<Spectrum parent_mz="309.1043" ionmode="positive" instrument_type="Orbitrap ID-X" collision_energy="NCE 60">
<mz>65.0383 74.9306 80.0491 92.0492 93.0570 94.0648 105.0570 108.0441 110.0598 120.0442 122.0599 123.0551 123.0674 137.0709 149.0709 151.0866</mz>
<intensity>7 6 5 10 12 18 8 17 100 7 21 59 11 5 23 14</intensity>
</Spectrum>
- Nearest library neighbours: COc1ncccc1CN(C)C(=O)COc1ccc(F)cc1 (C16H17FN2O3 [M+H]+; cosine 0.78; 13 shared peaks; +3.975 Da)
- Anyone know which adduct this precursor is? [M+H]+
- Formula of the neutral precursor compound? C15H14F2N2O3
- Report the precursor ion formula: C15H15F2N2O3+
- Top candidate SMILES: Fc1ccc(OCC(=O)NCc2cccnc2OC)cc1F
- Title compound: 2-(3,4-DIFLUOROPHENOXY)-N-[(2-METHOXYPYRIDIN-3-YL)METHYL]ACETAMIDE
